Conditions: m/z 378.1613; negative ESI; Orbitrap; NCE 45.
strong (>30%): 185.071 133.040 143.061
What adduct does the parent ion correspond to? [M-H]-. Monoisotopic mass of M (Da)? 379.1696. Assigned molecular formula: C22H22FN3O2. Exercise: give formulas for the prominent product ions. 185.071 C11H9N2O-, 143.061 C9H7N2-, 133.040 C7H5N2O-. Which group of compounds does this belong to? Organooxygen compounds / Carbonyl compounds. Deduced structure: O=C(CCCN1CC=C(n2c(=O)[nH]c3ccccc32)CC1)c1ccc(F)cc1. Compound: droperidol.
